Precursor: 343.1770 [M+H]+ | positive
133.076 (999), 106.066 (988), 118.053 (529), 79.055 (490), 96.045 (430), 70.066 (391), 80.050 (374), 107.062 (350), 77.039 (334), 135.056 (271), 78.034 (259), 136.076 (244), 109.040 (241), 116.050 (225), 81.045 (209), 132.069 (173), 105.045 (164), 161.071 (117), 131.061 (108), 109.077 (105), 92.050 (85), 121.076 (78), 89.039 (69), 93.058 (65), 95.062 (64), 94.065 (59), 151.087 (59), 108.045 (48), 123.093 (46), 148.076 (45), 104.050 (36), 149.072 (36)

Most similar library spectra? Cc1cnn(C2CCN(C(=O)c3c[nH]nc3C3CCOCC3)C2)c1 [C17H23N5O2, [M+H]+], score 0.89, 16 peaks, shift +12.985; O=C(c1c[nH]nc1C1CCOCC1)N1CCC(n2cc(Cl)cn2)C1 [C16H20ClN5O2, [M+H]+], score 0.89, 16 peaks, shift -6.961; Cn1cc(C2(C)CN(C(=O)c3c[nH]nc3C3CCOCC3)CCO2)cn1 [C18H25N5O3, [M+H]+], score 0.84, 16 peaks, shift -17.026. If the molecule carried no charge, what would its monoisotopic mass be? 342.1692. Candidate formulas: C18H22N4O3 (+1.6 ppm), C14H26F3N2O2P (+3.9 ppm), C13H22F4N4O2 (+5.4 ppm), C13H28FN2O5P (-6.6 ppm), C10H23FN6O6 (+10.0 ppm); 49 CHNOPSFCl formulas within 10 ppm. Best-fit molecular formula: C18H22N4O3. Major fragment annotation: 133.076 C8H9N2+, 118.053 C7H6N2+, 106.066 C7H8N+, 96.045 C5H6NO+, 70.066 C4H8N+. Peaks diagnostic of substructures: 70.066 = pyrrolinium (proline/pyrrolidine immonium). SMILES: O=C(c1c[nH]nc1C1CCOCC1)N1CCC(Oc2ccccn2)C1. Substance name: 2-({1-[3-(oxan-4-yl)-1H-pyrazole-4-carbonyl]pyrrolidin-3-yl}oxy)pyridine. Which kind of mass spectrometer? Bruker timsTOF Pro 2. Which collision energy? 60 eV. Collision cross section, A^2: 172.9.
